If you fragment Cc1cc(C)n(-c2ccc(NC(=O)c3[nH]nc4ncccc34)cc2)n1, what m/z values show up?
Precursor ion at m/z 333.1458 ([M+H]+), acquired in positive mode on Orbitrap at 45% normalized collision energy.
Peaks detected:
#m/z	intensidade	atribuição
164.0455	100
188.1184	79	C11H14N3+
214.0978	39	C12H12N3O+
146.0349	15	C7H4N3O+
147.0917	9
148.0870	6
120.0556	5	C6H6N3+
174.0664	4
